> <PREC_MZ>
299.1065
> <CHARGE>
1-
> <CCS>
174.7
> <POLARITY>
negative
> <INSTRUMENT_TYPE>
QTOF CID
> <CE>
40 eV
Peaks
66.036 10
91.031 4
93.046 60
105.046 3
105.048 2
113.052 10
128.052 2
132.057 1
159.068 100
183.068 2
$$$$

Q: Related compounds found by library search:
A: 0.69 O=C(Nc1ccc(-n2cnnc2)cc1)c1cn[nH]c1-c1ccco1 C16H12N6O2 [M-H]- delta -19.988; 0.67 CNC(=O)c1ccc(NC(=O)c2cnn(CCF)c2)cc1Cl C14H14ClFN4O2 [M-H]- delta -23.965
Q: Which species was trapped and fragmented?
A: [M-H]-
Q: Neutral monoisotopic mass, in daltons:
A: 300.1135
Q: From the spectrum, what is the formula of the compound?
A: C14H13FN6O
Q: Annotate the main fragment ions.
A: 159.068 C8H7N4-, 113.052 C5H6FN2-, 93.046 C5H5N2-
Q: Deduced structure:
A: c1(C(=O)Nc2ccc(-n3nccn3)cc2)cnn(CCF)c1
